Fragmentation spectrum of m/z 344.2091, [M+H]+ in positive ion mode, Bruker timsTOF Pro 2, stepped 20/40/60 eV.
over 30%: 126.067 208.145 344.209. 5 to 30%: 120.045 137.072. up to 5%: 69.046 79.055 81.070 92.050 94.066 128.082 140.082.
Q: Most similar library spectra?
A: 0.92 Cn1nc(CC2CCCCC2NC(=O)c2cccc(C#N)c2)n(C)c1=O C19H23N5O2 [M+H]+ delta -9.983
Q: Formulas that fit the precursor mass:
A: C18H25N5O2 (+2.9 ppm), C10H30ClN9S (-4.4 ppm), C23H25N3 (-8.8 ppm); 27 CHNOPSFCl formulas within 10 ppm
Q: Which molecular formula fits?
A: C18H25N5O2
Q: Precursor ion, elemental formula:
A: C18H26N5O2+
Q: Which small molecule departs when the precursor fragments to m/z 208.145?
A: C7H8N2O
Q: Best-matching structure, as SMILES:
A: C1CCCC(Cc2nn(C)c(=O)n2C)C1NC(=O)c1ccnc(C)c1
